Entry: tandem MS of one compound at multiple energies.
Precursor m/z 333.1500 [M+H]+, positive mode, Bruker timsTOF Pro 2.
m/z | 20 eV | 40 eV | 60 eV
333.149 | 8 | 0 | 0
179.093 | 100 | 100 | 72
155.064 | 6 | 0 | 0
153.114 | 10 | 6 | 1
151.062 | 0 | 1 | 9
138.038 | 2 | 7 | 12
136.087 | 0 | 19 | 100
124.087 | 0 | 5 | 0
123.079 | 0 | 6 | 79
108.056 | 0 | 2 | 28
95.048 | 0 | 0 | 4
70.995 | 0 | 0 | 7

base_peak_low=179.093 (C8H11N4O+); base_peak_high=136.087 (C7H10N3+)
Question: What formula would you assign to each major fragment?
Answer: 179.093 C8H11N4O+; 138.038 C7H8NS+; 136.087 C7H10N3+; 108.056 C5H6N3+
Question: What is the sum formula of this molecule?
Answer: C15H20N6OS
Question: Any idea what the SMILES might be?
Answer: O=C(NCCc1nnc2n1CCC2)NCc1csc(C2CC2)n1
